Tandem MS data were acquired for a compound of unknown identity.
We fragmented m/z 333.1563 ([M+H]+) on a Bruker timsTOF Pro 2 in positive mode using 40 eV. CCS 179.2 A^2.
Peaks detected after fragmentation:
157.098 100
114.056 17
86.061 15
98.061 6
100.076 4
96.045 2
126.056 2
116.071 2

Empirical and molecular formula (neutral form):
C16H20N4O4
Known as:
4-{[5-(2-methoxyphenyl)-1,3,4-oxadiazol-2-yl]methyl}-N-methylmorpholine-2-carboxamide
Top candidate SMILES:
CNC(=O)C1CN(Cc2nnc(-c3ccccc3OC)o2)CCO1
